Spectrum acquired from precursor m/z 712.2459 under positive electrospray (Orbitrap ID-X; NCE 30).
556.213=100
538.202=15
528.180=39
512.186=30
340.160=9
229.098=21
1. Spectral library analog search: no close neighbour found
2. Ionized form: [M+H]+
3. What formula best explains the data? C39H39Cl2N5O4
4. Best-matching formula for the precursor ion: C39H40Cl2N5O4+
5. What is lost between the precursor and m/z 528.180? C10H13ClO
6. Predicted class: Indolecarboxylic acids and derivatives
7. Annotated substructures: carboxylic acid; lactam; benzene ring; indole; pyrazole; aryl chloride
8. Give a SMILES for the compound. Cc1cc(OCCCc2c3n(c4c(-c5c(C)nn(C)c5C)c(Cl)ccc24)C(C)CN(c2cn(C)c4ccc(C(=O)O)cc24)C3=O)cc(C)c1Cl
